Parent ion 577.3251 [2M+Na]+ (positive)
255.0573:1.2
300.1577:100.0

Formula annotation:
C16H23NO3
Instrument:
Bruker timsTOF Pro 2
Collision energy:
40 eV
Collision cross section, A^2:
228.4
